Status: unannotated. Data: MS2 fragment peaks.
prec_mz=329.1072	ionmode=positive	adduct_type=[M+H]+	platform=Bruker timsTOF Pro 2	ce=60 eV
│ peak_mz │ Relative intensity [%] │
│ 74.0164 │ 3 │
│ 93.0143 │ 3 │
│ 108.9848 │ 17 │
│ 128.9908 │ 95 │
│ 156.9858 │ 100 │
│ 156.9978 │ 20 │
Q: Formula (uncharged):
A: C15H18ClFN2O3
Q: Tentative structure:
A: C1CN(C(=O)c2ccc(F)cc2Cl)CCN1CCCC(=O)O
